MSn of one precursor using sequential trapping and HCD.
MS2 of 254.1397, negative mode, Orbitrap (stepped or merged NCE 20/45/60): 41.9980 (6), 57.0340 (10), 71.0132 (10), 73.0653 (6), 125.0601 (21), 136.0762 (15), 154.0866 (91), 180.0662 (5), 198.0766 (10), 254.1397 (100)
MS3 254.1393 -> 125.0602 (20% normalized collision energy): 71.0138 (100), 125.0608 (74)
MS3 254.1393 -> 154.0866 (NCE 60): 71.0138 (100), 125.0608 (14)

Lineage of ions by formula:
C13H20NO4- -(C6H11NO2)-> C7H9O2-
C13H20NO4- -(C5H8O2)-> C8H12NO2-
Adduct: [M-H]-
Formula: C13H21NO4
Smiles: CC(C)(C)OC(=O)N1CC(C2CC(C(=O)O)C2)C1
